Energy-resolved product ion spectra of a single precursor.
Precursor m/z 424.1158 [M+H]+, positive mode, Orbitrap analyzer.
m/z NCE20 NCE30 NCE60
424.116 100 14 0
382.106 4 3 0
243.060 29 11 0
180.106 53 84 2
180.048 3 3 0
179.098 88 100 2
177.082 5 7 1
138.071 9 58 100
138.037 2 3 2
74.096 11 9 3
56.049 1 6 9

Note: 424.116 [C19H23FN3O3S2+] is the top peak at low CE, replaced by 138.071 [C8H9FN+] once the energy is high.
Suggest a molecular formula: C19H22FN3O3S2. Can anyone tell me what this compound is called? 1-(2-{[4-(2-FLUOROPHENYL)PIPERAZIN-1-YL]SULFONYL}-4H,5H,6H,7H-THIENO[3,2-C]PYRIDIN-5-YL)ETHAN-1-ONE. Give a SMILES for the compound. CC(=O)N1CCc2sc(S(=O)(=O)N3CCN(c4ccccc4F)CC3)cc2C1.
